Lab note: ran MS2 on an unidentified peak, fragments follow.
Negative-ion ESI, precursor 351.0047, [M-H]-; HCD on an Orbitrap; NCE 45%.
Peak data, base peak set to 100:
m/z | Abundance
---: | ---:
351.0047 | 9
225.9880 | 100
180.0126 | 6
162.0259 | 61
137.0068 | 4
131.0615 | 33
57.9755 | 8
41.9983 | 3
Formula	C15H13ClN2O2S2
Smiles	Cc1ccc2c(c1)NC(SCc1ccccc1Cl)=NS2(=O)=O
